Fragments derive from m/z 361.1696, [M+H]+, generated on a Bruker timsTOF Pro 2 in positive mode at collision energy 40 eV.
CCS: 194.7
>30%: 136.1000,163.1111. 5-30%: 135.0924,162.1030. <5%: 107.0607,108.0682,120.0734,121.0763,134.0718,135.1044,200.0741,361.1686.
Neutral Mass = 360.1620
Fragments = 162.1030 C9H12N3+; 136.1000 C8H12N2+; 135.0924 C8H11N2+; 134.0718 C7H8N3+; 108.0682 C6H8N2+
Formula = C18H24N4O2S
Smiles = Cc1ccc(S(=O)(=O)Nc2ccc(N3CCCC3)nc2)cc1N(C)C
